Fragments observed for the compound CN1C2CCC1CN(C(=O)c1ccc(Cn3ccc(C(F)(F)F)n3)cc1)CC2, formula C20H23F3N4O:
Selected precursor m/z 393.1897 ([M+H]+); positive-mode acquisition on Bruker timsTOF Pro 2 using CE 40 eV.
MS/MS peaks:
70.065:3
98.097:11
110.097:3
124.113:7
139.124:3
225.064:7
253.059:100
393.189:16
